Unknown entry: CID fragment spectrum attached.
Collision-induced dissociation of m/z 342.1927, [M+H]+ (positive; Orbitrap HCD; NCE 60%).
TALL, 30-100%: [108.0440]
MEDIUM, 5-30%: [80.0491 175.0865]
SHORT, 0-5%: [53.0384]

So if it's [M+H]+, the molecule itself is 342.1927 - 1.0073 = 341.1854 Da.
16 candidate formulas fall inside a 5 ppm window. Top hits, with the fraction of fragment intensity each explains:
C18H23N5O2 +0.7 ppm, 100%
C15H24FN5O3 -2.6 ppm, 100%
C16H28N3O3P -4.1 ppm, 100%
Tie-break: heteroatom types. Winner C18H23N5O2 (+0.7 ppm, RDBE 10); runner-up C15H24FN5O3 needs more element kinds.
Candidate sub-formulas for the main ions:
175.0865 C10H11N2O+, loss of C8H13N3O
108.0440 C6H6NO+, loss of C12H18N4O
80.0491 C5H6N+, loss of C13H18N4O2
53.0384 C4H5+, loss of C14H19N5O2
The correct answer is 2-{4-[(6-PROPOXYPYRIDIN-3-YL)METHYL]PIPERAZINE-1-CARBONYL}PYRAZINE, C18H23N5O2, SMILES c1(OCCC)ccc(CN2CCN(C(=O)c3cnccn3)CC2)cn1.
